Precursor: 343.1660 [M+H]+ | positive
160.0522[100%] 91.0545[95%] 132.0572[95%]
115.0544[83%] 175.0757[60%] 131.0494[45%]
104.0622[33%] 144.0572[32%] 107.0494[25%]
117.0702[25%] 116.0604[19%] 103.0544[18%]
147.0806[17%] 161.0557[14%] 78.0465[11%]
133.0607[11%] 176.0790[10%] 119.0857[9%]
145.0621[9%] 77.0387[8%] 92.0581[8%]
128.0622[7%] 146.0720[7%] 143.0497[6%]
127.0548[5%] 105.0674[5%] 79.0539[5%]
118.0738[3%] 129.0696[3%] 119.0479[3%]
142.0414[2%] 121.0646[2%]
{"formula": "C19H22N2O4", "smiles": "COc1cccc2cc(C(C)NC(=O)C3CC(=O)N(C4CC4)C3)oc12", "instrument": "Bruker timsTOF Pro 2", "collision_energy": "60 eV", "ccs": "174.0"}
